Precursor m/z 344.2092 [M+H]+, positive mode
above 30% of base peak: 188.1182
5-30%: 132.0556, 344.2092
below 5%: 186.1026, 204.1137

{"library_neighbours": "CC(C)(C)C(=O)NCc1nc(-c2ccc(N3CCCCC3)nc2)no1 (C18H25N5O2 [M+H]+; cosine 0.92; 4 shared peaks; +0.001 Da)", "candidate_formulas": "C12H31Cl2N7 (+0.4 ppm), C10H27ClFN9O (+2.4 ppm), C18H25N5O2 (+3.2 ppm); 14 CHNOPSFCl formulas within 5 ppm", "formula": "C18H25N5O2", "fragments": "132.0556 C7H6N3+", "smiles": "CCCCN(C)C(=O)c1nc(-c2ccnc(N3CCCCC3)c2)no1", "name": "N-BUTYL-N-METHYL-3-[2-(PIPERIDIN-1-YL)PYRIDIN-4-YL]-1,2,4-OXADIAZOLE-5-CARBOXAMIDE", "instrument": "Orbitrap ID-X", "collision_energy": "NCE 45%"}
